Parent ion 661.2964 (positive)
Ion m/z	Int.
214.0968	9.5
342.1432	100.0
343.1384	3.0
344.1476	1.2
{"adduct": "[2M+Na]+", "formula": "C16H21N3O4", "fragments": "342.1432 C16H21N3NaO4+, 214.0968 C12H12N3O+", "name": "rac-(2R,3R)-N-[1-(2-methoxyethyl)-1H-1,3-benzodiazol-2-yl]-3-methyl-1,4-dioxane-2-carboxamide", "smiles": "COCCn1c(NC(=O)C2OCCOC2C)nc2ccccc21", "instrument": "Bruker timsTOF Pro 2", "collision_energy": "60 eV", "ccs": "255.2"}
